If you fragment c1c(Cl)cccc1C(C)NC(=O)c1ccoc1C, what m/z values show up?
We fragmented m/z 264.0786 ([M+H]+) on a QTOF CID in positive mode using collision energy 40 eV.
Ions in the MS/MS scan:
strong (>30%): 103.0546 109.0288 139.0315
medium (5-30%): 77.0388 83.0495 126.0553
weak (<5%): 102.0462
Collision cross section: 159.4
